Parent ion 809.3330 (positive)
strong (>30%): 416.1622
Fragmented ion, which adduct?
[2M+Na]+
Anyone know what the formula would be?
C19H27N3O4S
double_bond_equivalents:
8
MS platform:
Bruker timsTOF Pro 2
Which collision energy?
60 eV
Collision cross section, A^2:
286.8
